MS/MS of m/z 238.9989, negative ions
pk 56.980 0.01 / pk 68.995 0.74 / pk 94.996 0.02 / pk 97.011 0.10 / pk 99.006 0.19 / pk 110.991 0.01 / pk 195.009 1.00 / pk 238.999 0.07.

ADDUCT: [M-H]-
NEUTRAL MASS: 240.0068
FORMULA: C8H7F3O3S
SMILES: O=C(O)c1ccc(COCC(F)(F)F)s1
NAME: 5-[(2,2,2-trifluoroethoxy)methyl]thiophene-2-carboxylic acid
INSTRUMENT: Orbitrap ID-X
COLLISION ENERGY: stepped or merged NCE 15/20/60
